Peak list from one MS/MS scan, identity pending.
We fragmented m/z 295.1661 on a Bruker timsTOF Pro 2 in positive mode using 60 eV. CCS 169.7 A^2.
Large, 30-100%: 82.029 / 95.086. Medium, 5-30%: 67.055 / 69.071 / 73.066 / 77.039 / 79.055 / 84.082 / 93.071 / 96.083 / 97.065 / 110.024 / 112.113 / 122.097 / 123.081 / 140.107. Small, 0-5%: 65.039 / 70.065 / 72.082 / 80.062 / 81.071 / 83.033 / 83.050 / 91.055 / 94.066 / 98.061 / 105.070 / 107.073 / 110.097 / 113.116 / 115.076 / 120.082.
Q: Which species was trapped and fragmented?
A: [M+H]+
Q: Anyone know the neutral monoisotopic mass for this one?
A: 294.1580
Q: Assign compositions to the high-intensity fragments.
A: 112.113 C7H14N+, 95.086 C7H11+, 82.029 C4H4NO+
Q: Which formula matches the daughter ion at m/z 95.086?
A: C7H11+
Q: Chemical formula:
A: C15H22N2O4
Q: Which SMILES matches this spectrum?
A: CCOC(=O)C1CCC(C)N(C(=O)Cc2ccon2)C1C
